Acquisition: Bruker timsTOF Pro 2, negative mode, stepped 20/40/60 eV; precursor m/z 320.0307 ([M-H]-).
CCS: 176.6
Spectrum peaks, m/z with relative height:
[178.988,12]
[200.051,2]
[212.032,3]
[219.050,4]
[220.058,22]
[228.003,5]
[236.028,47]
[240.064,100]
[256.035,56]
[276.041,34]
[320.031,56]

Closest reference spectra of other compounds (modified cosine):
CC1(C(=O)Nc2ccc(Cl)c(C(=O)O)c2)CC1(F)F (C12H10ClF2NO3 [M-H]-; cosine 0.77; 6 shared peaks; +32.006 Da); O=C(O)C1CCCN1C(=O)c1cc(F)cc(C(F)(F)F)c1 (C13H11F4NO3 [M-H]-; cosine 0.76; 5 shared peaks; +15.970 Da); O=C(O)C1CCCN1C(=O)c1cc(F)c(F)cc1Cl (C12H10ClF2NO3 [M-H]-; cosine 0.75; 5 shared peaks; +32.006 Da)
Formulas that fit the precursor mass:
C13H11ClF3NO3 (+0.1 ppm), C13H17Cl2NO2S (+7.1 ppm), C15H12ClNO5 (-7.5 ppm); 82 CHNOPSFCl formulas within 10 ppm
Formula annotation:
C13H11ClF3NO3
Candidate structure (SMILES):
O=C(O)C1CCCN1C(=O)c1cc(Cl)cc(C(F)(F)F)c1
